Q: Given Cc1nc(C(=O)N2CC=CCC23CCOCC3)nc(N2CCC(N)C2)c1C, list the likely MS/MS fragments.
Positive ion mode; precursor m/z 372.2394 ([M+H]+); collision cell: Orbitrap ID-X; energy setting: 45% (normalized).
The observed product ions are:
67.0542 → 11 [C5H7+]
79.0542 → 26 [C6H7+]
91.0542 → 28 [C7H7+]
93.0698 → 26 [C7H9+]
107.0855 → 15 [C8H11+]
119.0856 → 15 [C9H11+]
137.0962 → 12 [C9H13O+]
163.0979 → 68 [C8H11N4+]
191.1293 → 83 [C10H15N4+]
219.1243 → 15 [C11H15N4O+]
236.1510 → 100 [C11H18N5O+]
248.1510 → 10 [C12H18N5O+]
